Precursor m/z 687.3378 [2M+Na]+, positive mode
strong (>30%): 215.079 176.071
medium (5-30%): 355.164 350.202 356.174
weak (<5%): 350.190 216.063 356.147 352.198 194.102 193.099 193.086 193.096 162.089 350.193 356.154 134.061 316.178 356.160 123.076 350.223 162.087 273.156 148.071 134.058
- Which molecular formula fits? C18H24N2O4
- Title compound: 2-[1-(3-acetamido-2-methylbenzamido)cyclohexyl]acetic acid
- Structure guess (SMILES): CC(=O)Nc1cccc(C(=O)NC2(CC(=O)O)CCCCC2)c1C
- Which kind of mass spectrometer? Bruker timsTOF Pro 2
- Energy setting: 60 eV
- Collision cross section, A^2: 256.8
